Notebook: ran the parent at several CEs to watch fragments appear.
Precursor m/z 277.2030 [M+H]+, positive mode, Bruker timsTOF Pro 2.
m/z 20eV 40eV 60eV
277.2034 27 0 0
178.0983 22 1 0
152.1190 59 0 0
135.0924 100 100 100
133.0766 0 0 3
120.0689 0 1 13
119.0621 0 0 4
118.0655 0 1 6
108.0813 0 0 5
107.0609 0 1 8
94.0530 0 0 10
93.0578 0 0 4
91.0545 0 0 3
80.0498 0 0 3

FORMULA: C15H24N4O
SMILES: O=C(NCc1cn2c(n1)CCCC2)NCC1CCCC1
